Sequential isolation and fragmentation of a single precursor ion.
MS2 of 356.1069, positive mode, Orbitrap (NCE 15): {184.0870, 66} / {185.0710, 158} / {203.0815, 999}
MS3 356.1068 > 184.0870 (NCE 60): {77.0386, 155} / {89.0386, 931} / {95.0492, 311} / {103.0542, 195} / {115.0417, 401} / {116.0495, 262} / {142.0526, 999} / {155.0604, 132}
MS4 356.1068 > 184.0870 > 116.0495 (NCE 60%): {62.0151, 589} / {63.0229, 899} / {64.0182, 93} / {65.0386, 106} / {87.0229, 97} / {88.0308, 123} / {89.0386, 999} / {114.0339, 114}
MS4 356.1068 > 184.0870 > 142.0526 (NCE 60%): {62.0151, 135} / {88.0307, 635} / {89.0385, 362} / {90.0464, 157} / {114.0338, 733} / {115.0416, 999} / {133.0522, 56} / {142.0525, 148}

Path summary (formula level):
C18H18N3O3S+ -(C7H8O3S)-> C11H10N3+ -(C2H4N)-> C9H6N2+
ADDUCT	[M+H]+
FORMULA	C18H17N3O3S
SMILES	Cc1ccc(S(=O)(=O)NC(=O)c2cc(C)n(-c3ccccc3)n2)cc1
